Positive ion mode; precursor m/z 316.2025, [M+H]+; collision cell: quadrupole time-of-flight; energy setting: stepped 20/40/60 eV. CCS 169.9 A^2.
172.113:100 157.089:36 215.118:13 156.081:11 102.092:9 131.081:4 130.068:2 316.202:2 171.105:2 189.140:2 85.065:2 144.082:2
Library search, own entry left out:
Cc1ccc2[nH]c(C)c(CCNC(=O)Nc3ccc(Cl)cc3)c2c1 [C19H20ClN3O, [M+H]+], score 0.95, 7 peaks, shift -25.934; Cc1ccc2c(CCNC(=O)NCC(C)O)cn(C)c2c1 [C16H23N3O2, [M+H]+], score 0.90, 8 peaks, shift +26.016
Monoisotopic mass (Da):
315.1947
Candidate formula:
C18H25N3O2
Annotated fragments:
215.118 C13H15N2O+, 172.113 C12H14N+, 157.089 C11H11N+, 156.081 C11H10N+, 131.081 C5H11N2O2+, 102.092 C5H12NO+
What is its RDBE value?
8
Compound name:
3-[2-(1,6-dimethyl-1H-indol-3-yl)ethyl]-1-(oxan-4-yl)urea
Connectivity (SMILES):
Cc1ccc2c(CCNC(=O)NC3CCOCC3)cn(C)c2c1
